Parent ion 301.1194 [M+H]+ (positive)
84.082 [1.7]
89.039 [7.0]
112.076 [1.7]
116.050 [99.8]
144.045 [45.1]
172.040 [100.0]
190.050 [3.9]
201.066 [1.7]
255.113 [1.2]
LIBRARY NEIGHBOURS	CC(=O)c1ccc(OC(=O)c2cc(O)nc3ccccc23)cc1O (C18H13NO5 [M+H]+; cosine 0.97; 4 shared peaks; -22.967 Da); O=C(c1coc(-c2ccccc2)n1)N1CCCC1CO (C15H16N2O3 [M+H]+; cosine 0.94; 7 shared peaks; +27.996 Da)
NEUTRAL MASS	300.1110
FORMULA	C16H16N2O4
FRAGMENTS	190.050 C10H8NO3+, 172.040 C10H6NO2+, 144.045 C9H6NO+, 116.050 C8H6N+
GROUPS	carboxylic acid, amide, benzene ring, piperidine
SMILES	c1ccccc1-c1nc(C(=O)N2CCC(C(=O)O)CC2)co1
INSTRUMENT	Bruker timsTOF Pro 2
COLLISION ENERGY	40 eV
CCS	168.7
